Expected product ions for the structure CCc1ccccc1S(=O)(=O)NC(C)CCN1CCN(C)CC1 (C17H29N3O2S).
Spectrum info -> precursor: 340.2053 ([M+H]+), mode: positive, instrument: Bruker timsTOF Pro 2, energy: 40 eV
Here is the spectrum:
strong (>30%): 105.071 [C8H9+] 113.108 [C6H13N2+] 169.033 [C8H9O2S+] 212.075 [C10H14NO2S+] 340.207 [C17H30N3O2S+]
medium (5-30%): 70.066 [C4H8N+] 98.085 [C5H10N2+] 101.108 [C5H13N2+] 155.155 [C9H19N2+] 198.059 [C9H12NO2S+] 283.148 [C14H23N2O2S+]
weak (<5%): 240.106 [C12H18NO2S+]
